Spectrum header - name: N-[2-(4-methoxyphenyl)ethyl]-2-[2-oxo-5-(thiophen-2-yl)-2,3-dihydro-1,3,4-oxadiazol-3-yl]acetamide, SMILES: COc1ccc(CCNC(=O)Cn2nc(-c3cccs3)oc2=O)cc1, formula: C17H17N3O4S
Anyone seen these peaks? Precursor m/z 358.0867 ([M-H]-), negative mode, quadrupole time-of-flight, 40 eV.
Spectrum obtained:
107.992(100.0)
232.084(49.5)
82.996(42.8)
233.092(23.5)
106.042(23.5)
97.005(13.7)
74.003(13.5)
205.099(12.0)
99.020(10.1)
126.003(6.8)
99.024(5.6)
111.018(3.5)
133.054(3.5)
121.066(2.9)
74.006(2.8)
138.000(2.2)
